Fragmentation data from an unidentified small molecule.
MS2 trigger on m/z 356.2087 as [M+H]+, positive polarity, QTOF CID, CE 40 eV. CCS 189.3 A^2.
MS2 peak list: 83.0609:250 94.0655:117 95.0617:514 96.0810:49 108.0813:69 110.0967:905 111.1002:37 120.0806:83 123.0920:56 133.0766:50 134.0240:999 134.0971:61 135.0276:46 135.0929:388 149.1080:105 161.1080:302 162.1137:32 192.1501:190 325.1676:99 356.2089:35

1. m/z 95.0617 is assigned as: C5H7N2+
2. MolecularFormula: C19H25N5O2
3. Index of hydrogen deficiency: 10
4. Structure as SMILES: c1(C2C(CN(C)C(=O)c3cc(C#N)oc3C)CCCN2C)cncn1C
